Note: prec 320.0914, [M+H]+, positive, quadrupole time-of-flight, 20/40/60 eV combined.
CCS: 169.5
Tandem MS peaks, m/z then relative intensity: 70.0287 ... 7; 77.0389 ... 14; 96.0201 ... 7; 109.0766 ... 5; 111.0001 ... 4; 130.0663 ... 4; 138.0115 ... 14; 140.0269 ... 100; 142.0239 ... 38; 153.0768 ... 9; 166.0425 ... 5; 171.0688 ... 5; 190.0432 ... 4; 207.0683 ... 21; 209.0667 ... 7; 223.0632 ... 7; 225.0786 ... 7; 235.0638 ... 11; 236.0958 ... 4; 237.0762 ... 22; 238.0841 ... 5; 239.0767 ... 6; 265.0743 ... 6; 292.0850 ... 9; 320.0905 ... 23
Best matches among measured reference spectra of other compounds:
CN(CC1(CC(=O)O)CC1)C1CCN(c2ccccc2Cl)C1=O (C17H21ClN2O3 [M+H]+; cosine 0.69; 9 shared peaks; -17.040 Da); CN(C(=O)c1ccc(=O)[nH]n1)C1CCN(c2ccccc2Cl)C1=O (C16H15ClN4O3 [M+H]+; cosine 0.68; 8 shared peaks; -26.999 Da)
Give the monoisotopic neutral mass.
319.0836
Possible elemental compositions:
C17H15F2NOS (-0.4 ppm), C14H14ClN5O2 (+1.6 ppm), C12H19ClN3O3P (-3.5 ppm), C12H10F5N5 (-4.7 ppm), C9H12ClF2N9 (-9.7 ppm); 67 CHNOPSFCl formulas within 10 ppm
Which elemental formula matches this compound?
C14H14ClN5O2
Resolved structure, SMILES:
CN(C(=O)c1c[nH]nn1)C1CCN(c2ccccc2Cl)C1=O
